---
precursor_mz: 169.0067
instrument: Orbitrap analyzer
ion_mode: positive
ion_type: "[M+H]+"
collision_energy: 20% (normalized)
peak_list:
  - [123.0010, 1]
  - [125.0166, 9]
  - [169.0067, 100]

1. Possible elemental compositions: C6H4N2O2S (+0.4 ppm), C5H6ClFO3 (+2.8 ppm), C4H6FO4P (+3.9 ppm)
2. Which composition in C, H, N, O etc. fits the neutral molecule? C6H4N2O2S
3. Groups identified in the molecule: carboxylic acid; imidazole; thiazole
4. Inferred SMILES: O=C(O)c1cn2ccnc2s1
5. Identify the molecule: IMIDAZO[2,1-B]THIAZOLE-2-CARBOXYLIC ACID
